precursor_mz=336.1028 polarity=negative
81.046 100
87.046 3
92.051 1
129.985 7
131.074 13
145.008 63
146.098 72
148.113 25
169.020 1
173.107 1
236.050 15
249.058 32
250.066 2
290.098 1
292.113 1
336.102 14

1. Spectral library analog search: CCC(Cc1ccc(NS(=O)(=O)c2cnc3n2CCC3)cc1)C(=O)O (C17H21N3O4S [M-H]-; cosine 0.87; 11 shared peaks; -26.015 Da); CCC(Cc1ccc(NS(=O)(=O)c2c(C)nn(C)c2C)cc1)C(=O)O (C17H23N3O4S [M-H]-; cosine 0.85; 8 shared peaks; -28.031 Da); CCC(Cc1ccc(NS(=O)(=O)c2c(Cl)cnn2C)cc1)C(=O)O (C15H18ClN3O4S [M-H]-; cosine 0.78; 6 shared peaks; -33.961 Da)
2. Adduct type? [M-H]-
3. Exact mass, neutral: 337.1096
4. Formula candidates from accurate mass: C11H22ClF2NO6 (-0.9 ppm), C15H19N3O4S (+1.3 ppm), C12H17F2N3O6 (+4.6 ppm), C13H22ClFN3O2P (-6.4 ppm); 67 CHNOPSFCl formulas within 10 ppm
5. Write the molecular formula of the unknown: C15H19N3O4S
6. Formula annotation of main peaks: 236.050 C10H10N3O2S-, 148.113 C10H14N-, 146.098 C10H12N-, 145.008 C4H5N2O2S-, 131.074 C9H9N-, 129.985 C3H2N2O2S-, 87.046 C4H7O2-, 81.046 C4H5N2-
7. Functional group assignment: carboxylic acid, aniline nitrogen, sulfonamide, benzene ring, pyrazole
8. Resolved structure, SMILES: CCC(Cc1ccc(NS(=O)(=O)c2ccn(C)n2)cc1)C(=O)O
9. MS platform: Bruker timsTOF Pro 2
10. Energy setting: 40 eV
11. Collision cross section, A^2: 168.4
